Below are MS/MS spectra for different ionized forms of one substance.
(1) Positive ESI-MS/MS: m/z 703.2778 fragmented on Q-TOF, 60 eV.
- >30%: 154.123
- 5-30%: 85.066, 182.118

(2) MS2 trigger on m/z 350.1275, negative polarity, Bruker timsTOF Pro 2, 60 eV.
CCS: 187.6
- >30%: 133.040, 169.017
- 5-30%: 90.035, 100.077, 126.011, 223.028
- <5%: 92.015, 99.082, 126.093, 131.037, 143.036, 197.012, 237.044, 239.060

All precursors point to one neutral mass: 351.1353 from 703.2778 as [2M+H]+; 351.1348 from 350.1275 as [M-H]-.
Q: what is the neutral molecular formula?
C17H22ClN3O3
Identify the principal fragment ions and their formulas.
from the [M-H]- precursor, 223.028 C10H8ClN2O2-, 169.017 C7H6ClN2O-, 133.040 C7H5N2O-, 126.011 C6H5ClN-, 90.035 C6H4N-
Name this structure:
N-(4-carbamoyl-3-chlorophenyl)-1-(2,2-dimethylpropanoyl)pyrrolidine-2-carboxamide
SMILES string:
CC(C)(C)C(=O)N1CCCC1C(=O)Nc1ccc(C(N)=O)c(Cl)c1
